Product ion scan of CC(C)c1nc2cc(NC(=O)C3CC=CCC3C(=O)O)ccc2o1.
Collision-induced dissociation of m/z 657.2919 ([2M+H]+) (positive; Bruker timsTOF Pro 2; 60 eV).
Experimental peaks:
Major (>30%): 177.1024 [C10H13N2O+]	203.0808 [C11H11N2O2+]	311.1395 [C18H19N2O3+]	329.1514 [C18H21N2O4+]
Moderate (5-30%): 81.0699 [C6H9+]	175.0861 [C10H11N2O+]	214.0864 [C13H12NO2+]	283.1444 [C17H19N2O2+]
Minor (<5%): 79.0539 [C6H7+]	153.0566
CCS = 246.3
